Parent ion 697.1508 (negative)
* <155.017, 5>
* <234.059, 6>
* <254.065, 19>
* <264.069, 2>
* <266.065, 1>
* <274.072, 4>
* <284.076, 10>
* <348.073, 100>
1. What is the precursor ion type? [2M-H]-
2. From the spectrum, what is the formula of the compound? C14H17F2NO5S
3. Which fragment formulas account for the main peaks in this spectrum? 284.076 C13H15FNO3S-; 254.065 C12H13FNO2S-; 234.059 C12H12NO2S-; 155.017 C7H7O2S-
4. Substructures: carboxylic acid, alcohol, sulfonamide, benzene ring, piperidine
5. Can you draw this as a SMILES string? Cc1c(C(=O)O)cccc1S(=O)(=O)N1CCC(F)(F)C(CO)C1
6. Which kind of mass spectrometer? Bruker timsTOF Pro 2
7. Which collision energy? 40 eV
8. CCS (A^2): 249.1
